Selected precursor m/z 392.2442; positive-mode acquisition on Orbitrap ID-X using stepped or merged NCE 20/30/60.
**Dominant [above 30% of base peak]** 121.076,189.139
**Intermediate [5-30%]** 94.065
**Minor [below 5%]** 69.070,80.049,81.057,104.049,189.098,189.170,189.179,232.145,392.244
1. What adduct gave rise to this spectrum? [M+H]+
2. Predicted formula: C23H29N5O
3. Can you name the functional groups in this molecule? nitrile; urea; benzene ring; pyrazole
4. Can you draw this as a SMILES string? CC(C)(C#N)c1ccc(NC(=O)NC2CCCc3cn(C4CCCC4)nc32)cc1
